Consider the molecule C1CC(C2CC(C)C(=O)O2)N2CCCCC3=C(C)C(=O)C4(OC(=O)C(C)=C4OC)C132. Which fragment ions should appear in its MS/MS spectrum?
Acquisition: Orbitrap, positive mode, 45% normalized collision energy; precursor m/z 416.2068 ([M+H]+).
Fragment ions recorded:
DOMINANT: [162.1279 [C11H16N+], 174.1281 [C12H16N+], 288.1601 [C17H22NO3+], 289.1680 [C17H23NO3+], 342.1704 [C20H24NO4+], 388.2122 [C22H30NO5+], 398.1966 [C23H28NO5+], 416.2071 [C23H30NO6+]]
